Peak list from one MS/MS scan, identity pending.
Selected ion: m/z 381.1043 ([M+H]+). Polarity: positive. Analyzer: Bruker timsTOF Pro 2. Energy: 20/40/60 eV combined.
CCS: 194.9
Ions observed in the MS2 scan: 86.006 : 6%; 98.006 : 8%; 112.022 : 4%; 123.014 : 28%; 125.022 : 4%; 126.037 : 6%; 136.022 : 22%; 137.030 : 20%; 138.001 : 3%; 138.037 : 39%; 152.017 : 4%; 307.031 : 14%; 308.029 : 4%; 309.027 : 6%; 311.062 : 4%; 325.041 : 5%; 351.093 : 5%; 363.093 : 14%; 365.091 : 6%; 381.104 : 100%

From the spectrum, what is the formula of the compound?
C18H21ClN2O3S
Proposed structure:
CC(C)COc1ccc(NC(=O)c2cnc(C3CCCO3)s2)cc1Cl
